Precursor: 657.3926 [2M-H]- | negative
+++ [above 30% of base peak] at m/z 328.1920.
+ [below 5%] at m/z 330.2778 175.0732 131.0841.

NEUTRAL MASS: 329.1991
FORMULA: C20H27NO3
INSTRUMENT: Bruker timsTOF Pro 2
COLLISION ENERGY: stepped 20/40/60 eV
